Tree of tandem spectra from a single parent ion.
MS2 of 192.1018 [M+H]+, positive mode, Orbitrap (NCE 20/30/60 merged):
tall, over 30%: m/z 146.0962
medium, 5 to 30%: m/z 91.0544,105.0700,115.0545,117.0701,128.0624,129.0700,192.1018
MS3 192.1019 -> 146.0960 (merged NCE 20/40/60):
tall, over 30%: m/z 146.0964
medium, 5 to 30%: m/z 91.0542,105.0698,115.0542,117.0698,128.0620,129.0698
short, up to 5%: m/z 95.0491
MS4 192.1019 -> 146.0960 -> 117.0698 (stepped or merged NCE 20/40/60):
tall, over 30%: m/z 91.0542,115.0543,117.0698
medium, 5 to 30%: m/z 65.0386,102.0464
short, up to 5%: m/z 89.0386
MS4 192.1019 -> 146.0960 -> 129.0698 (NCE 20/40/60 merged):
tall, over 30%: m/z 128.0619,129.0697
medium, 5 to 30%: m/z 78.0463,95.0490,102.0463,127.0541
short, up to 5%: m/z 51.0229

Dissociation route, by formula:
C11H14NO2+ -(CH2O2)-> C10H12N+ -(CH3N)-> C9H9+
C11H14NO2+ -(CH2O2)-> C10H12N+ -(H3N)-> C10H9+
Based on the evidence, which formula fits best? C11H13NO2. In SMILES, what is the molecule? C1CC(c2ccccc2)C(C(=O)O)N1.
